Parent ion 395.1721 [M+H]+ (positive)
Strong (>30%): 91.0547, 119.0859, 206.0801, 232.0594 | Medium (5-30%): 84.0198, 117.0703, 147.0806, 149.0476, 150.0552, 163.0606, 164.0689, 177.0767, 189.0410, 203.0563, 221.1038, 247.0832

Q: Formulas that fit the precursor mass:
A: C21H22N4O4 (+1.8 ppm), C12H25F3N4O7 (-6.9 ppm), C17H32ClN2O2PS (+9.5 ppm); 121 CHNOPSFCl formulas within 10 ppm
Q: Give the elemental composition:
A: C21H22N4O4
Q: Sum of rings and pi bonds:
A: 13
Q: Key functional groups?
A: amide, methoxy, benzene ring
Q: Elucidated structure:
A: COc1ccc(-c2nnc(NC(=O)C3Cc4cc(C)c(C)cc4O3)[nH]2)c(OC)c1
Q: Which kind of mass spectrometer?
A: Bruker timsTOF Pro 2
Q: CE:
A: 60 eV
Q: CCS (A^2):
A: 204.4
